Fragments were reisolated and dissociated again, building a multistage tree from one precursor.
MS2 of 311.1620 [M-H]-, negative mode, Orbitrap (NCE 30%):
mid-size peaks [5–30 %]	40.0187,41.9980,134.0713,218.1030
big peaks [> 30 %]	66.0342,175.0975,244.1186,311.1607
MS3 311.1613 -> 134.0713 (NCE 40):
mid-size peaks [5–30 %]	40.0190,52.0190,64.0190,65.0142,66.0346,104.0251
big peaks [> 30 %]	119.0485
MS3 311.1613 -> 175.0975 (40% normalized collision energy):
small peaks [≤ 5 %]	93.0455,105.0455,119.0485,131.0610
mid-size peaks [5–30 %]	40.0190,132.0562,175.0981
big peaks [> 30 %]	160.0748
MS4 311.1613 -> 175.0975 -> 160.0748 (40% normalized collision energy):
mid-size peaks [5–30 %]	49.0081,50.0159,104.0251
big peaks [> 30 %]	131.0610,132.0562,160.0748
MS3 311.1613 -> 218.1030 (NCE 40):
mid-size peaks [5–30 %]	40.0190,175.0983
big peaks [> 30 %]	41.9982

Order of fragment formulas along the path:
C16H19N6O- -(C7H8N2O)-> C9H11N4- -(CH3)-> C8H8N4-
C16H19N6O- -(C6H7N)-> C10H12N5O-
Formula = C16H20N6O
Smiles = c1(C)c(-c2cc(C(=O)NCCn3cccc3)[nH]n2)c(C)nn1C
